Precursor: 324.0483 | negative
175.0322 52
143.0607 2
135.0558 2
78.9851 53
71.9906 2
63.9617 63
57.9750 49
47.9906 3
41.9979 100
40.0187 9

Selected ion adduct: [M-H]-. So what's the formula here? C13H15N3O3S2. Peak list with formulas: 41.9979 CNO-; 40.0187 C2H2N-. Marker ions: 41.9979 = cyanate. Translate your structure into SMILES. CS(=O)(=O)CCNC(=O)Nc1cc(-c2ccccc2)ns1. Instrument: Orbitrap ID-X. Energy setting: NCE 60%.
